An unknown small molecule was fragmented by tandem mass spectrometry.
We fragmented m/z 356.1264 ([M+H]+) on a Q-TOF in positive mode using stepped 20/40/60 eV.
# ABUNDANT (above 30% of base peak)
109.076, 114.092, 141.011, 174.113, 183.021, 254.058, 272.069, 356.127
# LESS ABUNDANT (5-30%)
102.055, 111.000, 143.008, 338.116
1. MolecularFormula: C17H22ClNO5
2. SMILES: O=C(O)CCN(C(=O)CCOc1ccc(Cl)cc1)C1CCOCC1
